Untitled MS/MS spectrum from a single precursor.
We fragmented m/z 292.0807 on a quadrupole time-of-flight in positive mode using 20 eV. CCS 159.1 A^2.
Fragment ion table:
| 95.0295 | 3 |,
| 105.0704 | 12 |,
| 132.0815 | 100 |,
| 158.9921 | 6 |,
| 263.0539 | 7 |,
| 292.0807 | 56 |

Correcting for [M+H]+, the parent compound comes out at 292.0807 - 1.0073 = 291.0734 Da.
Taking C15H14FNO2S from the 44 candidates at 10 ppm (+1.7 ppm error, RDBE 9).
So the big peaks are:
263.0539 C14H12FO2S+, loss of CH3N
158.9921 C6H4FO2S+, loss of C9H11N
105.0704 C8H9+, loss of C7H6FNO2S
Cleavage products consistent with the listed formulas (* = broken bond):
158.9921 *S(=O)(=O)c1cccc(F)c1
ID: c12ccccc1CN(S(=O)(=O)c1cccc(F)c1)CC2  FORMULA: C15H14FNO2S
